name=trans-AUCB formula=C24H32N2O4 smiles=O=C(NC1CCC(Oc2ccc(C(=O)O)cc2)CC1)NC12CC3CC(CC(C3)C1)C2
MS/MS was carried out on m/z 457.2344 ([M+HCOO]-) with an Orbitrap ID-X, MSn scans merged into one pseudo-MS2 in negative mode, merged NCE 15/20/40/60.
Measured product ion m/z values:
411.2272 (rel. 100)
234.1127 (rel. 3)
137.0241 (rel. 15)
136.0163 (rel. 3)
93.0342 (rel. 87)
